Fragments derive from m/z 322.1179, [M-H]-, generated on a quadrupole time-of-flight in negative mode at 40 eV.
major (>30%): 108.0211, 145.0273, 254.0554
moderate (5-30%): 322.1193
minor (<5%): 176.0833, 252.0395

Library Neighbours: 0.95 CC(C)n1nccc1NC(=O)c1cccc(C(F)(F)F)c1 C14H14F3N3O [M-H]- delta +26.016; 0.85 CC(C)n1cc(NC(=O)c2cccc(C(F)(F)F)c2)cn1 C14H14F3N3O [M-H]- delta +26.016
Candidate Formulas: C11H22FN5OS2 (+0.6 ppm), C8H18ClF4N7 (+1.1 ppm), C16H16F3N3O (+1.9 ppm), C8H20F3N5O3S (+4.0 ppm), C16H19F2N3S (-4.9 ppm); 41 CHNOPSFCl formulas within 10 ppm
Formula: C16H16F3N3O
Precursor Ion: C16H15F3N3O-
Fragments: 254.0554 C11H7F3N3O-, 145.0273 C7H4F3-, 108.0211 C4H2N3O-
Smiles: O=C(Nc1ccnn1C1CCCC1)c1ccc(C(F)(F)F)cc1
